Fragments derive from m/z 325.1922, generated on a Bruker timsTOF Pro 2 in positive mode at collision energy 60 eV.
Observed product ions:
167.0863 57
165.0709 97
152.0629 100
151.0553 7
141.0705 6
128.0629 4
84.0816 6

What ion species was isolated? [M+H]+. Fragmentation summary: 167.0863 C13H11+; 165.0709 C13H9+; 84.0816 C5H10N+. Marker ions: 84.0816 = tetrahydropyridinium (piperidine type). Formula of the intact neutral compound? C20H24N2O2. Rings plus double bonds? 10. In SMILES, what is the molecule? O=C(COC1CCNCC1)NC(c1ccccc1)c1ccccc1. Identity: N-(diphenylmethyl)-2-(piperidin-4-yloxy)acetamide.
